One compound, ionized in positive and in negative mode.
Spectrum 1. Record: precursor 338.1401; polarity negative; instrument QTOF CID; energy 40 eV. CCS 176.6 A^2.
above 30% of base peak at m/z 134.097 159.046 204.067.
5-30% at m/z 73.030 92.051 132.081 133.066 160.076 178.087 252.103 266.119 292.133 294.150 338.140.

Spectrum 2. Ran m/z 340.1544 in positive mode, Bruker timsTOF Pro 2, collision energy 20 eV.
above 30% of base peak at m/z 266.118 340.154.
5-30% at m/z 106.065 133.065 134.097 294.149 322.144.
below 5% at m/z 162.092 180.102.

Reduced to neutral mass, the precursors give 339.1474 from 338.1401 as [M-H]-; 339.1471 from 340.1544 as [M+H]+.
{"formula": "C20H21NO4", "fragments": "from the [M+H]+ precursor, 322.144 C20H20NO3+; 294.149 C19H20NO2+; 266.118 C17H16NO2+; 133.065 C9H9O+; 106.065 C7H8N+", "smiles": "CC(Cc1ccc(NC(=O)Cc2ccc3c(c2)CCO3)cc1)C(=O)O", "name": "3-{4-[2-(2,3-dihydro-1-benzofuran-5-yl)acetamido]phenyl}-2-methylpropanoic acid"}
